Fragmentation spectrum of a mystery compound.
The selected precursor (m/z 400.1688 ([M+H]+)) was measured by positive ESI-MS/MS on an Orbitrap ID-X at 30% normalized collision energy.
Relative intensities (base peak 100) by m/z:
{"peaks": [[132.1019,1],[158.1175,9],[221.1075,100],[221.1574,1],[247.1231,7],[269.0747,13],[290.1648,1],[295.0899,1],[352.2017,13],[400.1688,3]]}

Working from [M+H]+: M = 400.1688 - 1.0073 = 399.1615 Da.
56 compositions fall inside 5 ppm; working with C21H25N3O3S (-0.3 ppm; RDBE 11).
Proposed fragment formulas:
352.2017 C21H26N3O2+, loss of OS
269.0747 C15H13N2OS+, loss of C6H13NO2
247.1231 C17H15N2+, loss of C4H11NO3S
221.1075 C15H13N2+, loss of C6H13NO3S
158.1175 C8H16NO2+, loss of C13H10N2OS
Substructures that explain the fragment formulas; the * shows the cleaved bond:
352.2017 *c1ccccc1N=C(c1ccccc1*)N1CCN(CCOCCO)CC1
158.1175 *CCN(CC*)CCOCCO
What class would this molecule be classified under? Benzothiazepines
Identification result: Quetiapine Sulfoxide (C21H25N3O3S) with SMILES [O-][S+]1c2ccccc2N=C(N2CCN(CCOCCO)CC2)c2ccccc21.
